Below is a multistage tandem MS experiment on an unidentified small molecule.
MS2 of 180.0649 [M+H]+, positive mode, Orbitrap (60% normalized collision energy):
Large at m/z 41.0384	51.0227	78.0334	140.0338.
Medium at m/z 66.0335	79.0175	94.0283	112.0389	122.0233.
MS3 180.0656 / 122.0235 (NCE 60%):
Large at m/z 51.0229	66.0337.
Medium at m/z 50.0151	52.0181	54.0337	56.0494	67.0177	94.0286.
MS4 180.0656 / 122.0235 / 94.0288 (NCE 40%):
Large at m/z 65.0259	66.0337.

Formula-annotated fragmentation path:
C9H10NO3+, minus C3H6O gives C6H4NO2+, minus CO gives C5H4NO+
{"formula": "C9H9NO3", "smiles": "O=C(O)c1ccc(=O)n(C2CC2)c1"}
